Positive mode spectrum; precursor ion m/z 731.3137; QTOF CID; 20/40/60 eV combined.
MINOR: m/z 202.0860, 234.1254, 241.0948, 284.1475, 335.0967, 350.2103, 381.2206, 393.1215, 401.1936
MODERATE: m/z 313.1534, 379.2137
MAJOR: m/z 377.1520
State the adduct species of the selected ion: [2M+Na]+. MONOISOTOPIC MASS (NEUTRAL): 354.1613. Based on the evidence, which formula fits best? C17H26N2O4S. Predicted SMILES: CCc1ccc(C2COCCN2C(=O)NCC2(S(C)=O)CCC2)o1.
